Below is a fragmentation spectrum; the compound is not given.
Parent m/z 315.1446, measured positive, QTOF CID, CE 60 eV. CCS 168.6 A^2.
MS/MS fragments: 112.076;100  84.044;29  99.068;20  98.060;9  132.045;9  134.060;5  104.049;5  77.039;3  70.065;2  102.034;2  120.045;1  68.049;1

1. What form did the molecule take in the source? [M+H]+
2. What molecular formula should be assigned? C16H18N4O3
3. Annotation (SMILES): Cc1noc(C2C(C)OCCN2Cc2nc3ccccc3o2)n1
